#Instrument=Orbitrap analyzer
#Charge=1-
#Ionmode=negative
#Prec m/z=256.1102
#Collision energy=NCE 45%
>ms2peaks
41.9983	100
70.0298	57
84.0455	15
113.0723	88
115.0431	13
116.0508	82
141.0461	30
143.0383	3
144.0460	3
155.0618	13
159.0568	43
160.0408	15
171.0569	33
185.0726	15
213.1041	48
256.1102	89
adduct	[M-H]-
candidate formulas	C11H16FN3O3 (-0.4 ppm), C7H15N9S (+1.4 ppm), C12H20NO3P (-2.3 ppm), C6H17ClFN7O (+3.0 ppm), C14H15N3O2 (+4.1 ppm); 9 CHNOPSFCl formulas within 5 ppm
formula	C14H15N3O2
fragments	116.0508 C8H6N-; 113.0723 C5H9N2O-; 41.9983 CNO-
diagnostic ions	41.9983 = cyanate
groups	amide, benzene ring, indole, pyrrolidine
smiles	NC(=O)C1CCN(C(=O)c2ccc3[nH]ccc3c2)C1
